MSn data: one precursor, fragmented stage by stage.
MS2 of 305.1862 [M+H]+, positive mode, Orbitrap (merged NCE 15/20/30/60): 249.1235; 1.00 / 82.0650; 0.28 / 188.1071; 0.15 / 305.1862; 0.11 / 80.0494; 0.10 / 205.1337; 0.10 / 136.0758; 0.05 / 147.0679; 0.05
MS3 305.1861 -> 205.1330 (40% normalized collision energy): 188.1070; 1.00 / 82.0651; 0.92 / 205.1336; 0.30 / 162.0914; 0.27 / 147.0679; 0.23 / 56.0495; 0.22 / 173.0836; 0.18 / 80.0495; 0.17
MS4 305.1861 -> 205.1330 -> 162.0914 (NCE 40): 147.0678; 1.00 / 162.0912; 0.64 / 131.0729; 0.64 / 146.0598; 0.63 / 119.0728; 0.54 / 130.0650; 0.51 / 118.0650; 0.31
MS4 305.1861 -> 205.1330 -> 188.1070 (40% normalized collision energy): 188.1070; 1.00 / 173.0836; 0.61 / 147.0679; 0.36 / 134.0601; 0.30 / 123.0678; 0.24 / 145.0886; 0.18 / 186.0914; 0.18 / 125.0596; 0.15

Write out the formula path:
C17H25N2O3+ -(C5H8O2)-> C12H17N2O+ -(C2H5N)-> C10H12NO+
C17H25N2O3+ -(C5H8O2)-> C12H17N2O+ -(H3N)-> C12H14NO+
{"formula": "C17H24N2O3", "smiles": "COc1cccc(N2CC3CC2CN3C(=O)OC(C)(C)C)c1"}
